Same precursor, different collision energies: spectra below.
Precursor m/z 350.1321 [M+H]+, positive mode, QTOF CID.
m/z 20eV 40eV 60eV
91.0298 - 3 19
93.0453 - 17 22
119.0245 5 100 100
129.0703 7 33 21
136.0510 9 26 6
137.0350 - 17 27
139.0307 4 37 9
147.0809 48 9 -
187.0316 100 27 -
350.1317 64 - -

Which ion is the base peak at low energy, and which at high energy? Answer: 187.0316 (C7H5F2N2O2+) and 119.0245 (C6H3N2O+), respectively.
FORMULA: C17H17F2N3O3
SMILES: O=C(Nc1ccc(OC(F)F)nc1)NC1c2ccccc2CCC1O
NAME: rac-1-[6-(difluoromethoxy)pyridin-3-yl]-3-[(1R,2S)-2-hydroxy-1,2,3,4-tetrahydronaphthalen-1-yl]urea
